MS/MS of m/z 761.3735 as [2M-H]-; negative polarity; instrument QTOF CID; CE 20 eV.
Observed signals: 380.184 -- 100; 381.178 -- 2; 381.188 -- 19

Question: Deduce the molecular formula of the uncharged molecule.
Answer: C19H23N7O2
Question: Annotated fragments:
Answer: 380.184 C19H22N7O2-
Question: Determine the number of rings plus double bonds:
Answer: 12
